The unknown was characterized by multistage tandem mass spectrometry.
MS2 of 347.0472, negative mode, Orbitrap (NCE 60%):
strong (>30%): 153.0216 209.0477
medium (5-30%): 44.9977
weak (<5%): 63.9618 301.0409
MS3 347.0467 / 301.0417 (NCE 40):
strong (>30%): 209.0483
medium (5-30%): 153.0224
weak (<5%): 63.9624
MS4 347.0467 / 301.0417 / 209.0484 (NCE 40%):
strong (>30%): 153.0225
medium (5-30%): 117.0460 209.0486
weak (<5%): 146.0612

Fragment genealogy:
C13H16ClN2O5S-, minus CH2O2 gives C12H14ClN2O3S-, minus C2H4O2S gives C10H10ClN2O-
- How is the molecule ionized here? [M+HCOO]-
- From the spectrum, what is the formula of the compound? C12H15ClN2O3S
- Structure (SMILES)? CCC(=O)Nc1ccc(Cl)c(N2CCCS2(=O)=O)c1
